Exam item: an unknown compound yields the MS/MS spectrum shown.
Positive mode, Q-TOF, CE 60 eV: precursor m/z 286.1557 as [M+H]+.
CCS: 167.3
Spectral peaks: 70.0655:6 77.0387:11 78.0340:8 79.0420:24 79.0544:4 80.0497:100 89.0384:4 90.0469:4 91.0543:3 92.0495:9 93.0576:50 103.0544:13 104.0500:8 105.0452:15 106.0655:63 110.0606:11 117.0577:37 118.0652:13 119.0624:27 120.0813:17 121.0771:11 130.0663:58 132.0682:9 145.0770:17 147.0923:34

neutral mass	285.1477
precursor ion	C16H20N3O2+
fragments	130.0663 C9H8N+; 106.0655 C7H8N+; 80.0497 C5H6N+
formula	C16H19N3O2
rdbe	9
groups	amide, pyridine, pyrrolidine
smiles	Cc1noc(C)c1CC(=O)N1CCCC1c1ccncc1
